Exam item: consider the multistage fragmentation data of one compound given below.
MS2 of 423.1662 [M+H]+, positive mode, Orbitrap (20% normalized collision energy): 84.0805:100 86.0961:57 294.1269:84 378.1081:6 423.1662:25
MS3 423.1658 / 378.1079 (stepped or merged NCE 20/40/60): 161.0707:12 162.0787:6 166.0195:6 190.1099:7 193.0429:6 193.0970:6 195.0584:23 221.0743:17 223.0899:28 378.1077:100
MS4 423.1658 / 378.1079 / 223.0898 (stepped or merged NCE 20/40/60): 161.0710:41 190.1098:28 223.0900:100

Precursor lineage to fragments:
C20H25F2N4O2S+, minus C2H7N gives C18H18F2N3O2S+, minus C7H3F2NO gives C11H15N2OS+
{"formula": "C20H24F2N4O2S", "smiles": "CN(C)CCCn1c2c(c(SCC(=O)Nc3ccc(F)cc3F)nc1=O)CCC2"}
